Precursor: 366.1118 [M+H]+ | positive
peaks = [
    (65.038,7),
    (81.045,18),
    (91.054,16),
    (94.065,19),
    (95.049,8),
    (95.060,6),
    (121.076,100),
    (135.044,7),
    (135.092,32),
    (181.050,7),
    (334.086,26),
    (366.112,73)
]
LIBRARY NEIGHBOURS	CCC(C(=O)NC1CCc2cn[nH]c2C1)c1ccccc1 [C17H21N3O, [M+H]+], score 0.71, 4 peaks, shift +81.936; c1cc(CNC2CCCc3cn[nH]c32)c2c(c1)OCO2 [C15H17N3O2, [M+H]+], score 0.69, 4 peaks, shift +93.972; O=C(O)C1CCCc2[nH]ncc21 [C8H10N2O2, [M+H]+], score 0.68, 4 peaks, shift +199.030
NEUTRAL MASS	365.1045
CANDIDATE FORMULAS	C16H19N3O5S (0.0 ppm), C14H21F2N3O2S2 (+0.5 ppm), C19H15F4NO2 (+1.7 ppm), C9H22ClFN5O5P (+3.9 ppm), C21H16FNO4 (-5.0 ppm); 58 CHNOPSFCl formulas within 5 ppm
FORMULA	C16H19N3O5S
FRAGMENTS	334.086 C15H16N3O4S+, 121.076 C7H9N2+, 94.065 C6H8N+, 91.054 C7H7+, 81.045 C4H5N2+
NEUTRAL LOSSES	CH4O (methanol) to 334.086
SMILES	COC(=O)c1ccc(OC)c(S(=O)(=O)NC2CCn3nccc3C2)c1
INSTRUMENT	Orbitrap ID-X, MSn scans merged into one pseudo-MS2
COLLISION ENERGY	NCE 20/40/45/60 merged
